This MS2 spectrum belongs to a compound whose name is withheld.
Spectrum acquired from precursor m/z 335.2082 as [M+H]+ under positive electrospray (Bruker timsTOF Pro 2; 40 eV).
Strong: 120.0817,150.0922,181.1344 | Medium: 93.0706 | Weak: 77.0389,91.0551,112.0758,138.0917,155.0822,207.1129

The [M+H]+ assignment implies a neutral mass of 335.2082 - 1.0073 = 334.2009 Da.
Of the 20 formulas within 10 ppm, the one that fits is C17H26N4O3 (+1.3 ppm, RDBE 7).
Taking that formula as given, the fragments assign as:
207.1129 C11H15N2O2+, loss of C6H12N2O
181.1344 C10H17N2O+, loss of C7H10N2O2
150.0922 C9H12NO+, loss of C8H15N3O2
120.0817 C8H10N+, loss of C9H17N3O3
Annotation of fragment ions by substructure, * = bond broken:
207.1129 *C(=O)N(C)Cc1ncc(C)c(OC)c1C
181.1344 *N(C)Cc1ncc(C)c(OC)c1C
150.0922 *Cc1ncc(C)c(OC)c1C
120.0817 *Cc1ncc(C)c(*)c1C
The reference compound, CCN1CC(NC(=O)N(C)Cc2ncc(C)c(OC)c2C)CC1=O, has the formula C17H26N4O3.
